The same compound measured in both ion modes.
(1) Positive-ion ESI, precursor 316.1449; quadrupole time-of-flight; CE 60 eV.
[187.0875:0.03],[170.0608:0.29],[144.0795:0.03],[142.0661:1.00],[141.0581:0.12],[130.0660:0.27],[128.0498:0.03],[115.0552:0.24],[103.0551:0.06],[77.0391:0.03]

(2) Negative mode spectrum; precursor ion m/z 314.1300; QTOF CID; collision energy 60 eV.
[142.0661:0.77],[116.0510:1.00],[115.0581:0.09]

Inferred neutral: 315.1376 from 316.1449 as [M+H]+; 315.1373 from 314.1300 as [M-H]-
Anyone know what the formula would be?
C20H17N3O
Main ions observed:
from the [M+H]+ precursor, 170.0608 C11H8NO+; 142.0661 C10H8N+; 141.0581 C10H7N+; 130.0660 C9H8N+; 115.0552 C9H7+
Please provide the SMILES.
Cc1ccc2cnccc2c1C(=O)NCc1cc2ccccc2[nH]1
